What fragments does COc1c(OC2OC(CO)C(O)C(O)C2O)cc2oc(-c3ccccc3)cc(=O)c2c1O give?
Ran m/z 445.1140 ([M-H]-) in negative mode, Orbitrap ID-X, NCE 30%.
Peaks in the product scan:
59.0132:3 89.0238:3 119.0495:4 145.0287:74 163.0392:75 219.0652:4 267.0289:19 268.0369:11 283.0601:100 430.0896:5 445.1135:3
